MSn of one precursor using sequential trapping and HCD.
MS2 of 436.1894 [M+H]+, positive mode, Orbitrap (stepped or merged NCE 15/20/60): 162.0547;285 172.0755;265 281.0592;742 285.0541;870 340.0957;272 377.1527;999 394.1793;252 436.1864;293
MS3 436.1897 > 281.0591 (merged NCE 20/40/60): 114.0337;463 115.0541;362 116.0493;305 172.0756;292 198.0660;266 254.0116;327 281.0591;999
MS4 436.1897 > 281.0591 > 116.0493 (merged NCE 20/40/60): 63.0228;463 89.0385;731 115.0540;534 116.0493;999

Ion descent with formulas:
C21H30N3O5S+ -(C9H17NO)-> C12H13N2O4S+
{"formula": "C21H29N3O5S", "smiles": "CCc1noc(NC(C)=O)c1-c1ccc(OC)c(S(=O)(=O)NC2CCCCCC2)c1", "name": "N-{4-[3-(CYCLOHEPTYLSULFAMOYL)-4-METHOXYPHENYL]-3-ETHYL-1,2-OXAZOL-5-YL}ACETAMIDE"}
